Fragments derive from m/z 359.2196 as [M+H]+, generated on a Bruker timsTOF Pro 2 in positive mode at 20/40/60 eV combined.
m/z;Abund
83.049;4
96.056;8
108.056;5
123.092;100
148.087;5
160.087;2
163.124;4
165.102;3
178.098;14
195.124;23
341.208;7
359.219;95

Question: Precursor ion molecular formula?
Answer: C18H27N6O2+
Question: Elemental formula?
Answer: C18H26N6O2
Question: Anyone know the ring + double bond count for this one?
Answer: 9
Question: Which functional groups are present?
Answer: amide, aniline nitrogen, pyrazole, pyrimidine
Question: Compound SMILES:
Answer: C1CC(NC(=O)CCc2c(C)nn(C)c2C)C(Nc2ccncn2)CO1
